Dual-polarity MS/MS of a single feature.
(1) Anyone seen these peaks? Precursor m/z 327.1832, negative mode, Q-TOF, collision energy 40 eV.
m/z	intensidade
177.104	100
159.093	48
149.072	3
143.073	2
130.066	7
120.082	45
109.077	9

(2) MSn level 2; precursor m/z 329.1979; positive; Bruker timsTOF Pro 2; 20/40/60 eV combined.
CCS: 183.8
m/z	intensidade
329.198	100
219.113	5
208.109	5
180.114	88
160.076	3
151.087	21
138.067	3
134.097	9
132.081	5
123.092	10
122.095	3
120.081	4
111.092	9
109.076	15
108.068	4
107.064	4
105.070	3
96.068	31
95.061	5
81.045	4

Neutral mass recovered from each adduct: 328.1905 from 327.1832 as [M-H]-, 328.1906 from 329.1979 as [M+H]+.
1. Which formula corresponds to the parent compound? C18H24N4O2
2. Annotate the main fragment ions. from the [M+H]+ precursor, 180.114 C9H14N3O+; 151.087 C8H11N2O+; 123.092 C7H11N2+; 109.076 C6H9N2+; 96.068 C5H8N2+
3. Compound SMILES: Cc1cccc(C)c1NC(=O)CNC(=O)Cn1ccnc1C(C)C
